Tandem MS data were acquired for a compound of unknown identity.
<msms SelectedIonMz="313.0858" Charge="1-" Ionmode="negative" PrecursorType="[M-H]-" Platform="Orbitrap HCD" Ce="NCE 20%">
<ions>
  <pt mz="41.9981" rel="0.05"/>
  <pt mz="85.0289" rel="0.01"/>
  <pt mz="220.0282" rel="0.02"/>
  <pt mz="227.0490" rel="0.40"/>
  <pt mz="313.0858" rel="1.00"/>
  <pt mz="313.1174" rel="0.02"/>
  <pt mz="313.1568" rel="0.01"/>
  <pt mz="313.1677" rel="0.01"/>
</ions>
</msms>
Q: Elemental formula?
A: C13H18N2O5S
Q: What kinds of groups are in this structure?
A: carboxylic acid; amide; sulfonamide; benzene ring
Q: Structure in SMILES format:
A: CC(CNC(=O)c1cccc(S(=O)(=O)N(C)C)c1)C(=O)O
